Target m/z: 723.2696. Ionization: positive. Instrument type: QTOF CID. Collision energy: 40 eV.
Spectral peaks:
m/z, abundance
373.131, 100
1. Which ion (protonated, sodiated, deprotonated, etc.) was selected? [2M+Na]+
2. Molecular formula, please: C16H22N4O3S
3. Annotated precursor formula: C32H44N8NaO6S2+
